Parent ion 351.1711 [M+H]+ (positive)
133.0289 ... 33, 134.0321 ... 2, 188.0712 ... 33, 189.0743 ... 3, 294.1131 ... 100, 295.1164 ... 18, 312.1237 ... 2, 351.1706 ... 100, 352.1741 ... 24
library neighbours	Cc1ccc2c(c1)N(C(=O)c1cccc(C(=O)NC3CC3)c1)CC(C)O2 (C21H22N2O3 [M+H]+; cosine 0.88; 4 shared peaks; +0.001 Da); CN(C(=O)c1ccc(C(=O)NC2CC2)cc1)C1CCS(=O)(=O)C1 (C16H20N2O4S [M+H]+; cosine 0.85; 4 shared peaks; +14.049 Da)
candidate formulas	C10H25ClF2N6O3 (-1.9 ppm), C21H22N2O3 (+2.2 ppm), C13H27ClN6OS (-5.0 ppm), C16H20F2N6O (-8.1 ppm), C14H27N2O6P (+9.0 ppm); 55 CHNOPSFCl formulas within 10 ppm
formula	C21H22N2O3
fragments	294.1131 C18H16NO3+, 188.0712 C11H10NO2+, 133.0289 C8H5O2+
smiles	COc1cccc2c1CN(C(=O)c1cccc(C(=O)NC3CC3)c1)CC2
instrument	Bruker timsTOF Pro 2
collision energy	20 eV
ccs	188.1
